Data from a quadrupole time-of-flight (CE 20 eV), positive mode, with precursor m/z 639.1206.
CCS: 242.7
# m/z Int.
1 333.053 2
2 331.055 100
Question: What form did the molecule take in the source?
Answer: [2M+Na]+
Question: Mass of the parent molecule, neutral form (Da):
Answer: 308.0653
Question: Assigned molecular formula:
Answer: C14H16N2O2S2
Question: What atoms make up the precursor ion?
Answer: C28H32N4NaO4S4+
